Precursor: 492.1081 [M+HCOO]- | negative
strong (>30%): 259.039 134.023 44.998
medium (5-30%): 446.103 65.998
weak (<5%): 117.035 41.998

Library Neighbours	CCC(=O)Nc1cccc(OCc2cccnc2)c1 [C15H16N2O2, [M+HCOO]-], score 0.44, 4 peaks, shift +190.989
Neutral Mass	447.1098
Candidate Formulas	C23H18ClN5O3 (+0.2 ppm), C22H18N5O4P (+0.6 ppm), C11H21F4N3O11 (-3.0 ppm); 137 CHNOPSFCl formulas within 5 ppm
Formula	C23H18ClN5O3
Smiles	O=C(NCCn1ncc2c(=O)n(Cc3cccc(Cl)c3)cnc21)c1cc2ccccc2o1
Instrument	Orbitrap ID-X, MSn scans merged into one pseudo-MS2
Collision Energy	NCE 15/20/40/60 merged
